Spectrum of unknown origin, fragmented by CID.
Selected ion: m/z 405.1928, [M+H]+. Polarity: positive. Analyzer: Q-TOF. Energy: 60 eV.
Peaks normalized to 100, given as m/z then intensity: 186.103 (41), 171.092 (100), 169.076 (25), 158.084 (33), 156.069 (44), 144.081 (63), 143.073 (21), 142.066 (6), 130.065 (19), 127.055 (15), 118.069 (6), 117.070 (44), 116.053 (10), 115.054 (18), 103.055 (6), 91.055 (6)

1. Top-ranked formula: C23H24N4O3
2. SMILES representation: c1ccc(OCC(=O)NC(C)c2ccc(-n3ccnc3)cc2)cc1N1CCCC1=O
